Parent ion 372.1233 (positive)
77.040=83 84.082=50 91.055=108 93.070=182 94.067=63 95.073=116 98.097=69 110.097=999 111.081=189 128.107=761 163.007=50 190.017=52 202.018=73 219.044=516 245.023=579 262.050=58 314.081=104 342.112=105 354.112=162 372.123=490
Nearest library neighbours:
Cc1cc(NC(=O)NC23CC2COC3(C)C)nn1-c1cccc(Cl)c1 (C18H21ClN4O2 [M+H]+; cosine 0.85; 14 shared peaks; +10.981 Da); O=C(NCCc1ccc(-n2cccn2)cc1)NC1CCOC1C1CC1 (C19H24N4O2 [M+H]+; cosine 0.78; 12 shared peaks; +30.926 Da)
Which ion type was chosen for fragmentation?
[M+H]+
neutral_monoisotopic_mass:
371.1149
What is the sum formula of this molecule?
C18H18ClN5O2
Substructures:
nitrile, urea, benzene ring, pyrazole, aryl chloride
Annotated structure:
CC1(C)OCC2CC21NC(=O)Nc1ccn(-c2ccc(Cl)cc2C#N)n1
Instrument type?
Bruker timsTOF Pro 2
Energy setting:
stepped 20/40/60 eV
